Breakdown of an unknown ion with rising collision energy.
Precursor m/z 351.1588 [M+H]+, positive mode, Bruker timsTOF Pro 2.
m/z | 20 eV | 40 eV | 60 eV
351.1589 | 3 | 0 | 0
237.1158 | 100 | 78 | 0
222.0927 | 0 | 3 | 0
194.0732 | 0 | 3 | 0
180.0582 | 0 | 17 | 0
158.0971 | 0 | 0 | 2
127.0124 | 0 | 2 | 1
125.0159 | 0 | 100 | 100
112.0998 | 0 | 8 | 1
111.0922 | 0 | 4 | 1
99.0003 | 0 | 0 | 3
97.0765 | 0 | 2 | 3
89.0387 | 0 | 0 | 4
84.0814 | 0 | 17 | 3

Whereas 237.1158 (C13H18ClN2+) is the most intense fragment under gentle conditions, 125.0159 (C7H6Cl+) prevails under harsh ones.
What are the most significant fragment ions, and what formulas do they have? 237.1158 C13H18ClN2+, 180.0582 C10H11ClN+, 125.0159 C7H6Cl+, 84.0814 C5H10N+. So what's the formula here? C17H23ClN4O2. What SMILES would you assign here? COCc1noc(C(C)N2CCN(Cc3ccc(Cl)cc3)CC2)n1. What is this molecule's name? 1-[(4-chlorophenyl)methyl]-4-{1-[3-(methoxymethyl)-1,2,4-oxadiazol-5-yl]ethyl}piperazine.
